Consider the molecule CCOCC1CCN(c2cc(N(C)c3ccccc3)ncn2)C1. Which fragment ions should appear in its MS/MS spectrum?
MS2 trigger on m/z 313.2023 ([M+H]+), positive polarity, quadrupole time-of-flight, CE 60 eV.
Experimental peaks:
Product m/z  I  assignment
116.0501  566
143.0613  361  C9H7N2+
157.0768  372
170.0723  306  C10H8N3+
171.0806  128
184.0876  197  C11H10N3+
197.0842  329  C11H9N4+
199.1007  161  C11H11N4+
211.0988  497  C12H11N4+
212.1096  140
213.1143  999  C12H13N4+
223.0992  127  C13H11N4+
225.1146  174  C13H13N4+
239.1297  513  C14H15N4+
253.1460  202  C15H17N4+
